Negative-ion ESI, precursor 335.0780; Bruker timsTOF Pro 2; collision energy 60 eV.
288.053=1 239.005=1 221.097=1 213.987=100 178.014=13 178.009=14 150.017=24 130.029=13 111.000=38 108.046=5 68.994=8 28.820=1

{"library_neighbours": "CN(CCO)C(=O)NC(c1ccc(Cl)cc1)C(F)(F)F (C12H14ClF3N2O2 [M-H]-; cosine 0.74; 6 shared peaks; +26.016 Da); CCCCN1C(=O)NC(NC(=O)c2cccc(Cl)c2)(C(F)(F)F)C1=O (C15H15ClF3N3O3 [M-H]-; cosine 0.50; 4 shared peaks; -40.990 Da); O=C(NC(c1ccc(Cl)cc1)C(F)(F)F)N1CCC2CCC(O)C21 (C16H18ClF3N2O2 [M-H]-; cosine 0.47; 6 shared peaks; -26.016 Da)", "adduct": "[M-H]-", "candidate_formulas": "C14H16ClF3N2O2 (+0.1 ppm), C10H18F2O10 (-4.5 ppm), C12H21ClF3O3P (-4.8 ppm); 94 CHNOPSFCl formulas within 10 ppm", "formula": "C14H16ClF3N2O2", "precursor_ion": "C14H15ClF3N2O2-", "fragments": "213.987 C9H3ClF2NO-; 178.009 C9H2F2NO-; 150.017 C5H3F3NO-", "smiles": "c1(C(NC(=O)N2CCCC2CO)C(F)(F)F)ccc(Cl)cc1"}
